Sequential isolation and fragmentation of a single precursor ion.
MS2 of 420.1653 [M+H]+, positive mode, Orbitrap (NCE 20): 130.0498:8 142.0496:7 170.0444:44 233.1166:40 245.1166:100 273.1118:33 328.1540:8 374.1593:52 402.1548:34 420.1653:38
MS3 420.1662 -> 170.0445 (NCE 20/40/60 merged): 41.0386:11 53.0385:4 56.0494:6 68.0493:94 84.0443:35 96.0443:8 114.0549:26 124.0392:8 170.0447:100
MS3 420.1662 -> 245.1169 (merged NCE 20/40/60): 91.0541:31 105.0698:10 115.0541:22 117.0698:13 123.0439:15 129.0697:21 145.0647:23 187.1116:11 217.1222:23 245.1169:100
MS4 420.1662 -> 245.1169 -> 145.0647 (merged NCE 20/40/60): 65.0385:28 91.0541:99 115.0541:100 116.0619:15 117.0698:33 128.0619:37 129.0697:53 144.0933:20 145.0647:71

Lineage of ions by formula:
C21H26NO8+ -(C14H18O4)-> C7H8NO4+
C21H26NO8+ -(C6H9NO5)-> C15H17O3+ -(C5H8O2)-> C10H9O+
formula: C21H25NO8
class: Amino acids, peptides, and analogues
smiles: CCCCc1cc(=O)oc2c(C)c(OCC(=O)NC(CCC(=O)O)C(=O)O)ccc12
name: EiM07-16978
